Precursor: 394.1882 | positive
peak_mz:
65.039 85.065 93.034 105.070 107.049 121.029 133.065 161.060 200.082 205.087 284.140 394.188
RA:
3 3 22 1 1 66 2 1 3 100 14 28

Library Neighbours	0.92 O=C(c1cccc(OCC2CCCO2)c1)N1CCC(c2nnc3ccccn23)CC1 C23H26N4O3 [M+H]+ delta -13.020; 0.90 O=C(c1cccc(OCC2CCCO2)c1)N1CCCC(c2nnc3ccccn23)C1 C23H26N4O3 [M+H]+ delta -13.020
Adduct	[M+H]+
Formula	C21H23N5O3
Fragments	205.087 C12H13O3+, 121.029 C7H5O2+, 93.034 C6H5O+
Smiles	Cc1ccc(-n2nc(C)cc2NC(=O)c2cccc(OCC3CCCO3)c2)nn1
Instrument	Bruker timsTOF Pro 2
Collision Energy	stepped 20/40/60 eV
Ccs	192.8
